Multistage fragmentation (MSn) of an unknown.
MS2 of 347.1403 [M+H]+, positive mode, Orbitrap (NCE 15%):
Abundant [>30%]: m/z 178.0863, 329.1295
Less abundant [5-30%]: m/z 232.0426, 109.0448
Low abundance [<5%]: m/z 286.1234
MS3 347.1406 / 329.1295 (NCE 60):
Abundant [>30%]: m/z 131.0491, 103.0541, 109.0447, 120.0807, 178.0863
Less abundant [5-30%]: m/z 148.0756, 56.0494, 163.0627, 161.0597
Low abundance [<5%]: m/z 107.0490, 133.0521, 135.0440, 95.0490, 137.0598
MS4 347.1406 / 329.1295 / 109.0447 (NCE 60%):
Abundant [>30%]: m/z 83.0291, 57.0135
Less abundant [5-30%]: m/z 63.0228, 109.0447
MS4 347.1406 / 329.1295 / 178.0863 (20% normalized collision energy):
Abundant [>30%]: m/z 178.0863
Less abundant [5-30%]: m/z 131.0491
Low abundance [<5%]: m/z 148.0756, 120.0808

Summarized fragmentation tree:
C18H20FN2O4+, minus H2O gives C18H18FN2O3+, minus C11H12N2O3 gives C7H6F+
C18H20FN2O4+, minus H2O gives C18H18FN2O3+, minus C8H6FNO gives C10H12NO2+
What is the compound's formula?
C18H19FN2O4
Can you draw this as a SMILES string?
CC(O)(CNC(=O)NCc1ccc(F)cc1)c1ccc2c(c1)OCO2
